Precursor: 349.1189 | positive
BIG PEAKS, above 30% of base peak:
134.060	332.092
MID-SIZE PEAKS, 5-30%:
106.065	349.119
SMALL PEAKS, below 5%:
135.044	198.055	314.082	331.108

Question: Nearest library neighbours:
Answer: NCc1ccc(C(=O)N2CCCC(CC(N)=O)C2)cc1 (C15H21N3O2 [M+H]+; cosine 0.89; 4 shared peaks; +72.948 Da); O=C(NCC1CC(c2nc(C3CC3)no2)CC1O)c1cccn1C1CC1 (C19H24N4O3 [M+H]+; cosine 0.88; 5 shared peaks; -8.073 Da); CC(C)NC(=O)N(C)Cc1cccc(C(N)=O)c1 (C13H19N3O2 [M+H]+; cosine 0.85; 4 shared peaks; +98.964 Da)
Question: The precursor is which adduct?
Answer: [M+H]+
Question: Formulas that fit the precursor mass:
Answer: C11H18FN6O4P (+1.5 ppm), C20H16N2O4 (+1.8 ppm), C11H19F3N2O7 (-8.1 ppm); 95 CHNOPSFCl formulas within 10 ppm
Question: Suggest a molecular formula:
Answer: C20H16N2O4
Question: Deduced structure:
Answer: NC(=O)c1ccc(COC(=O)c2cccnc2Oc2ccccc2)cc1
Question: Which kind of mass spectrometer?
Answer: Bruker timsTOF Pro 2
Question: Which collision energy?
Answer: 20 eV
Question: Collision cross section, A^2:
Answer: 183.9
